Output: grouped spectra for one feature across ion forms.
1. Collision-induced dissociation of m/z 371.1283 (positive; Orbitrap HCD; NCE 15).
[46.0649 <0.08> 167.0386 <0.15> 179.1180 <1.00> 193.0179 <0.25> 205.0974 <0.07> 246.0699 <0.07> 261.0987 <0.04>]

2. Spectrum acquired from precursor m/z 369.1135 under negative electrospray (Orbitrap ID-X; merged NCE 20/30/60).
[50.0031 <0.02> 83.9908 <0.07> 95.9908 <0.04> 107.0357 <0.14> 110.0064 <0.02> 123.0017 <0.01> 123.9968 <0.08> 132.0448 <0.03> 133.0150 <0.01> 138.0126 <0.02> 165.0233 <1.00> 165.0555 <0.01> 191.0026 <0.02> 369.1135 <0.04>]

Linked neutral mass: 370.1210 from 371.1283 as [M+H]+, 370.1208 from 369.1135 as [M-H]-
Formula: C17H18N6O2S
Fragments: from the [M-H]- precursor, 165.0233 C6H5N4S-; 132.0448 C8H6NO-; 107.0357 C4H3N4-; 83.9908 C3H2NS-
Smiles: c1cccc(CC(=O)N(C)C)c1NC(=O)Nc1cn[nH]c1-c1nccs1
